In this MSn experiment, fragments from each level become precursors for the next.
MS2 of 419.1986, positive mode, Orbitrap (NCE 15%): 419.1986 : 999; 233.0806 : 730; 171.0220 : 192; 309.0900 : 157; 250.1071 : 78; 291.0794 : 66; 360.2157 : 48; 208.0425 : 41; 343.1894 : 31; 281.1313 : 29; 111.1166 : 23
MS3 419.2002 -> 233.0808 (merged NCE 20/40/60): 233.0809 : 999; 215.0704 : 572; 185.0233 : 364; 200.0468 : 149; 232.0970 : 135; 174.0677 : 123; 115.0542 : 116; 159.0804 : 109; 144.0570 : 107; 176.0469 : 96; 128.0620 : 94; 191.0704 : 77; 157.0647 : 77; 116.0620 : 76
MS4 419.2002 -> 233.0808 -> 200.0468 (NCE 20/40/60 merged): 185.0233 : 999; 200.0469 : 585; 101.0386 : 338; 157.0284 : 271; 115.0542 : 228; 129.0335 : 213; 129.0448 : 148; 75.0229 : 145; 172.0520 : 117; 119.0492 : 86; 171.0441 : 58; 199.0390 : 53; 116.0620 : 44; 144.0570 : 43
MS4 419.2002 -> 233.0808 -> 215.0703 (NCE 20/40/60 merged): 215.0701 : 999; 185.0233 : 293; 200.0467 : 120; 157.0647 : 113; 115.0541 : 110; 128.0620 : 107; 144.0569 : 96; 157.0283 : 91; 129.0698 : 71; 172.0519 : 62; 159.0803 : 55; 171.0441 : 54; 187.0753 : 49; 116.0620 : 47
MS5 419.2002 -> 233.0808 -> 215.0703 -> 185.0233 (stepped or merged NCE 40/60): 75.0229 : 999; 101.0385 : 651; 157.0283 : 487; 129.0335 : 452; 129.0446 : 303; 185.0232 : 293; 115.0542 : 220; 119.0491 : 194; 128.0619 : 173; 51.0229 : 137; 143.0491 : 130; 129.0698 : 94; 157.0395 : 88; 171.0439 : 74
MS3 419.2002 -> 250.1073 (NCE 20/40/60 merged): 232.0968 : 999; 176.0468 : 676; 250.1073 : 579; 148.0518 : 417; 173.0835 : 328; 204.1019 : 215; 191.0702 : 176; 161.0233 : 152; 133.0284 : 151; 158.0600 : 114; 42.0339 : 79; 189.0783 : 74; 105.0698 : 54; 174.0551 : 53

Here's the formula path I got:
C22H31N2O4S+ -(C9H18N2S)-> C13H13O4+ -(CH5O)-> C12H8O3+
C22H31N2O4S+ -(C9H18N2S)-> C13H13O4+ -(H2O)-> C13H11O3+ -(C2H6)-> C11H5O3+
C22H31N2O4S+ -(C9H15NS)-> C13H16NO4+
ADDUCT	[M+H]+
FORMULA	C22H30N2O4S
SMILES	COc1ccc(OC)c(C2NC(=S)NC(C)=C2C(=O)OC2CCC(C)C(C)C2)c1
